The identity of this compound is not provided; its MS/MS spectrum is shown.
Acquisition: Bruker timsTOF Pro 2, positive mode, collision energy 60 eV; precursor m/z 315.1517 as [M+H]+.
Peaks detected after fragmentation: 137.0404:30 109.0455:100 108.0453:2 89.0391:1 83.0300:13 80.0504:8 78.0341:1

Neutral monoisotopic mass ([M+H]+): 315.1517 - 1.0073 = 314.1444 Da
Accurate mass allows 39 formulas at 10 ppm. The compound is C18H19FN2O2 (+4.4 ppm, 10 rings plus double bonds).
So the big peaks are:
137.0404 C8H6FO+, loss of C10H14N2O
109.0455 C7H6F+, loss of C11H14N2O2; fluorobenzyl
Cleavage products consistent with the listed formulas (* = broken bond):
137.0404 *C(=O)c1cc(F)ccc1C
109.0455 *c1cc(F)ccc1C
Structure: Cc1ccc(F)cc1C(=O)NCc1ccnc(OCC2CC2)c1 (C18H19FN2O2).
